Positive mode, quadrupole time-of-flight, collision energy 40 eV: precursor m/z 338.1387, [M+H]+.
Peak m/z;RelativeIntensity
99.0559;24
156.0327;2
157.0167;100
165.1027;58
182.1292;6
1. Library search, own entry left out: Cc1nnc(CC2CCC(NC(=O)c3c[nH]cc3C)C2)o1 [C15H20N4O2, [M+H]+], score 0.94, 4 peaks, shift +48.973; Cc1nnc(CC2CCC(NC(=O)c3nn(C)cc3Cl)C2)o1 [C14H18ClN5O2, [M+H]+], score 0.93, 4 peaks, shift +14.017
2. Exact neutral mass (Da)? 337.1306
3. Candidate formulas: C15H20ClN5O2 (+2.6 ppm), C14H20N5O3P (+3.1 ppm), C14H28NO2PS2 (+4.5 ppm), C11H24N5O3PS (-6.9 ppm), C12H24ClN5O2S (-7.4 ppm); 57 CHNOPSFCl formulas within 10 ppm
4. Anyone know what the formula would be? C15H20ClN5O2
5. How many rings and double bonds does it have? 8
6. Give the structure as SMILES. CCc1n[nH]c(C(=O)NC2CCC(Cc3nnc(C)o3)C2)c1Cl
